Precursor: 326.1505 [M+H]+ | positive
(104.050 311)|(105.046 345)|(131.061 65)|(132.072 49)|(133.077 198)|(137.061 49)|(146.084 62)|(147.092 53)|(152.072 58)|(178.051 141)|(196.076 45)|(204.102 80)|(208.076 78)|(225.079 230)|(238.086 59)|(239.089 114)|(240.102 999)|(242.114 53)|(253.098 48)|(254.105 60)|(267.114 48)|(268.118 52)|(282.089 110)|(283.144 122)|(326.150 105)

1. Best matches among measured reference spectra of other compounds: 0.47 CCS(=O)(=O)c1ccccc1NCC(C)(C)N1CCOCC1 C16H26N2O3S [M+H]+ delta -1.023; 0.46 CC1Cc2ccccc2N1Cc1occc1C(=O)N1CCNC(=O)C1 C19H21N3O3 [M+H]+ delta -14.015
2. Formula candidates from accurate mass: C18H19N3O3 (+1.8 ppm), C15H23ClF3NO (+3.7 ppm), C11H24FN5OS2 (+8.0 ppm); 37 CHNOPSFCl formulas within 10 ppm
3. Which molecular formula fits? C18H19N3O3
4. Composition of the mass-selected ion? C18H20N3O3+
5. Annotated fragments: 240.102 C15H14NO2+, 225.079 C14H11NO2+, 133.077 C8H9N2+, 105.046 C6H5N2+, 104.050 C7H6N+
6. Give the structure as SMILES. c1(C23CC(NC(=O)N2CC)c2cccc(OC)c2O3)cccnc1
7. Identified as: 10-ethyl-6-methoxy-9-(pyridin-3-yl)-8-oxa-10,12-diazatricyclo[7.3.1.0,2,7]trideca-2,4,6-trien-11-one
8. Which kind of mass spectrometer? Bruker timsTOF Pro 2
9. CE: 40 eV
10. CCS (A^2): 178.4
